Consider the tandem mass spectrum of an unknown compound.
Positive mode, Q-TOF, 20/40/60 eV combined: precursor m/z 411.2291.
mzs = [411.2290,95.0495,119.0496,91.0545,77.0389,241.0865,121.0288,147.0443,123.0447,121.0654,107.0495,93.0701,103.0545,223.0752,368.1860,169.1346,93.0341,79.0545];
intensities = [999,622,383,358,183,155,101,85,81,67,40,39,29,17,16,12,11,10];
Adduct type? [M+H]+
Neutral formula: C24H30N2O4
Propose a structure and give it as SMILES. O=C(c1ccccc1OCCOc1ccccc1)N1CCN(CC2CCCO2)CC1
